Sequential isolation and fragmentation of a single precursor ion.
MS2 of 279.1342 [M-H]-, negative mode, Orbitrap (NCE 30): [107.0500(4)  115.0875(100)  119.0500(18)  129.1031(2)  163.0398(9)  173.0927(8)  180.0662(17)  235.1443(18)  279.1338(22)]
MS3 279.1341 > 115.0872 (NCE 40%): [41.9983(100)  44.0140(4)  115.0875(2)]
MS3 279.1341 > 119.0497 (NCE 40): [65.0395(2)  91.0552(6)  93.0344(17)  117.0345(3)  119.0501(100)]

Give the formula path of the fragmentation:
C14H19N2O4- -(C9H8O3)-> C5H11N2O-
C14H19N2O4- -(C6H12N2O3)-> C8H7O-
Q: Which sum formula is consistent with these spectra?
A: C14H20N2O4
Q: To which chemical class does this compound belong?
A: Carboxylic acids and derivatives / Amino acids, peptides, and analogues
Q: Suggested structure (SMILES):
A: CC(C)C(N)C(=O)NC(Cc1ccc(O)cc1)C(=O)O
Q: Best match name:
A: Val-Tyr
